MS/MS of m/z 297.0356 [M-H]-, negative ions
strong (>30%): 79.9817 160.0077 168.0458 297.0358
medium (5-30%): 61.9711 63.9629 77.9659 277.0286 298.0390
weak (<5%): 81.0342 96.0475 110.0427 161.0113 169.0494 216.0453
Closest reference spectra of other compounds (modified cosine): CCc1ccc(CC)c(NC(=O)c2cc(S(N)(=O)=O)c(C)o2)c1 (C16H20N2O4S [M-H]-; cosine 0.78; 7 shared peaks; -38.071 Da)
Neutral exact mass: 298.0424
Give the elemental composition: C12H11FN2O4S
Major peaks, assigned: 277.0286 C12H9N2O4S-, 168.0458 C11H6NO-, 160.0077 C5H6NO3S-, 79.9817 H2NO2S-, 77.9659 NO2S-, 63.9629 O2S-, 61.9711 NOS-
Does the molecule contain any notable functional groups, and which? amide, sulfonamide, benzene ring, furan, aryl fluoride
Which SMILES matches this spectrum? Cc1oc(C(=O)Nc2ccccc2F)cc1S(N)(=O)=O
Instrument: Bruker timsTOF Pro 2
CE: stepped 20/40/60 eV
CCS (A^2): 169.8
